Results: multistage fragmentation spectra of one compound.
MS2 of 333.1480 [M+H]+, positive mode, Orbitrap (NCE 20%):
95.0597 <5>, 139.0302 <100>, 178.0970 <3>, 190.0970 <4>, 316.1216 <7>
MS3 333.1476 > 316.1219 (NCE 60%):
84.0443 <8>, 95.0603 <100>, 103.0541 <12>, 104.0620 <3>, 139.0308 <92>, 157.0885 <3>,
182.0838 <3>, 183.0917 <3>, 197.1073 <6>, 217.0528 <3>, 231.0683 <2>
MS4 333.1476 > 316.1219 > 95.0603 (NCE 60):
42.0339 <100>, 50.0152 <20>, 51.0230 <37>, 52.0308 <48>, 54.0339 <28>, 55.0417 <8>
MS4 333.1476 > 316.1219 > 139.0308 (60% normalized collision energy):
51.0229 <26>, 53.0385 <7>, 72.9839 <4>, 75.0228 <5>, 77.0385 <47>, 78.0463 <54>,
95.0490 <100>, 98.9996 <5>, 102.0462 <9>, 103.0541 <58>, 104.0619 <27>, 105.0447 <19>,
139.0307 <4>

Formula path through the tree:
C17H22ClN4O+ -(H3N)-> C17H19ClN3O+ -(C12H12ClNO)-> C5H7N2+
C17H22ClN4O+ -(H3N)-> C17H19ClN3O+ -(C9H11N3O)-> C8H8Cl+
- Candidate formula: C17H21ClN4O
- Compound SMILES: Cc1cc(Cl)ccc1CNC1CCC(=O)NC1c1ccnn1C
- What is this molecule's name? (5R,6R)-5-{[(4-chloro-2-methylphenyl)methyl]amino}-6-(1-methyl-1H-pyrazol-5-yl)piperidin-2-one
